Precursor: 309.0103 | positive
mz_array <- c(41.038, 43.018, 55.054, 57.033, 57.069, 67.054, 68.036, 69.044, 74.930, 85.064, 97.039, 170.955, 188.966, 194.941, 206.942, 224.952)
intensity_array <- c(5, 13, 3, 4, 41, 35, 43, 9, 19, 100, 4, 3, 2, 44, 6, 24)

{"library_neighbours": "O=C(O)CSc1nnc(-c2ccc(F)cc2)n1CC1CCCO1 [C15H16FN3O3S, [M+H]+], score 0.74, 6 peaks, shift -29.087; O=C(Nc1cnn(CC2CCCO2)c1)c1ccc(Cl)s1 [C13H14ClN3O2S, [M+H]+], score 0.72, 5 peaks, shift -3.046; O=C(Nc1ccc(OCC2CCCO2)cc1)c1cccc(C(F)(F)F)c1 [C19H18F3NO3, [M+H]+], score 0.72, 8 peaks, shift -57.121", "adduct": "[M+H]+", "neutral_mass": "308.0022", "formula": "C9H13IN2O2", "fragments": "194.941 C3H4IN2+; 85.064 C5H9O+; 68.036 C3H4N2+", "smiles": "n1(C2CCCCO2)cc(CO)c(I)n1", "instrument": "Orbitrap ID-X", "collision_energy": "60% (normalized)"}
